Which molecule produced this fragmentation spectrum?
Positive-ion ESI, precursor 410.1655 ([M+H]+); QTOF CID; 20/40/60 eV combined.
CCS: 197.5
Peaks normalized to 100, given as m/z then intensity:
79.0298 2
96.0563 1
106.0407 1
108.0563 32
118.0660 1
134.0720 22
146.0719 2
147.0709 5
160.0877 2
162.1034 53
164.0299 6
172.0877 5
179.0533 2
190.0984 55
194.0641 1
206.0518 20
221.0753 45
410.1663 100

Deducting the [M+H]+ adduct from the precursor gives 410.1655 - 1.0073 = 409.1582 Da.
Formula: C21H23N5O2S, +2.4 ppm, RDBE 13 (one of 139 candidates at 10 ppm).
Diagnostic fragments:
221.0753 C11H13N2OS+, loss of C10H11N3O
190.0984 C10H12N3O+, loss of C11H12N2OS
172.0877 C10H10N3+, loss of C11H14N2O2S
162.1034 C9H12N3+, loss of C12H12N2O2S
134.0720 C7H8N3+, loss of C14H16N2O2S
108.0563 C5H6N3+, loss of C16H18N2O2S
Structural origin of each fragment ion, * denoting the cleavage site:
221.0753 *Nc1nc(-c2cc(C)ccc2OC)cs1
190.0984 *C(=O)C1CCN(c2ncccn2)CC1
162.1034 *C1CCN(c2ncccn2)CC1
Our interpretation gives N-[4-(2-methoxy-5-methylphenyl)-1,3-thiazol-2-yl]-1-(pyrimidin-2-yl)piperidine-4-carboxamide (C21H23N5O2S): COc1ccc(C)cc1-c1csc(NC(=O)C2CCN(c3ncccn3)CC2)n1
